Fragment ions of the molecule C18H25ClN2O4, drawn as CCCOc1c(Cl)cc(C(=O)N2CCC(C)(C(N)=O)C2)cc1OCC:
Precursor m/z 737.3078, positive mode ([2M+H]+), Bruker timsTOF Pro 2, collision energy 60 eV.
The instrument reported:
- (170.986,62)
- (199.016,999)
- (241.063,896)
- (324.136,59)
- (369.158,72)
CCS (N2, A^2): 261.4
